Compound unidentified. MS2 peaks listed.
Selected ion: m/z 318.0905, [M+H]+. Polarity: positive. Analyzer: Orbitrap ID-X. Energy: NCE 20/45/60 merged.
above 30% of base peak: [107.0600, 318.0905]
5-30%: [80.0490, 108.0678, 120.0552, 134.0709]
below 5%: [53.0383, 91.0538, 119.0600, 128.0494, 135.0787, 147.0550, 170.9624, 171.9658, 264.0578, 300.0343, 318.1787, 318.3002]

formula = C15H15N3O3S
smiles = c12cncnc1CCN(S(=O)(=O)c1ccc(C(C)=O)cc1)C2
